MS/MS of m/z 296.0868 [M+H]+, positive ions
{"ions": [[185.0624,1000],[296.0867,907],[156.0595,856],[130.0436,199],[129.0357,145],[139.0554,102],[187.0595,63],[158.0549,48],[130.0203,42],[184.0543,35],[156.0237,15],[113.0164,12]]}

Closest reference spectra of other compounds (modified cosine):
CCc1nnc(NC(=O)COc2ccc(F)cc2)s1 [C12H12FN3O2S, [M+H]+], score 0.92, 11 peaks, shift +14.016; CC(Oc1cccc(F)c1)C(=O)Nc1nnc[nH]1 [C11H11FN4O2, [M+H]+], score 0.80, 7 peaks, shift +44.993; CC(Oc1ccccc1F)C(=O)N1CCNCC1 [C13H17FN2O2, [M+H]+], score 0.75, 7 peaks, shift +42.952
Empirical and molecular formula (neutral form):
C13H14FN3O2S
What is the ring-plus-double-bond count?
8
Translate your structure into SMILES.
CCc1nnc(NC(=O)C(C)Oc2ccc(F)cc2)s1
Instrument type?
Bruker timsTOF Pro 2
Which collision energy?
20 eV
CCS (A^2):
169.3
